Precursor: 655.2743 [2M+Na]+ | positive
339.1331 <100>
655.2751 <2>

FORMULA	C17H20N2O4
INSTRUMENT	Bruker timsTOF Pro 2
COLLISION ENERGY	20/40/60 eV combined
CCS	240.4
